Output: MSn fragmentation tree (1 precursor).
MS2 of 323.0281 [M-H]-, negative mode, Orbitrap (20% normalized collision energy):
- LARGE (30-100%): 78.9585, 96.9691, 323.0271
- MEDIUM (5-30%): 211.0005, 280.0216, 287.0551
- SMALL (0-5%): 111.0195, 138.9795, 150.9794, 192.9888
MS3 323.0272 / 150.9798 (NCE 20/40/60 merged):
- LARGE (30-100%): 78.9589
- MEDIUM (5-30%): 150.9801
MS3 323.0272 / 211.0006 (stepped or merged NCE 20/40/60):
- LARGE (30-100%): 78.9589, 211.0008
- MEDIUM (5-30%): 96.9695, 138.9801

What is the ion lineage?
C9H12N2O9P-, minus C6H8N2O4 gives C3H4O5P-
C9H12N2O9P-, minus C4H4N2O2 gives C5H8O7P-
Question: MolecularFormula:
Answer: C9H13N2O9P
Question: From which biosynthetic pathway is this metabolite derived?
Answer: Carbohydrates; Nucleosides; Pyrimidine nucleos(t)ides
Question: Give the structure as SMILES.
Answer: O=c1ccn(C2OC(COP(=O)(O)O)C(O)C2O)c(=O)[nH]1
Question: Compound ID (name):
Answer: Uridine 5'-monophosphate
Question: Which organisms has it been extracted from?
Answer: Homo sapiens, Caenorhabditis elegans, Escherichia coli
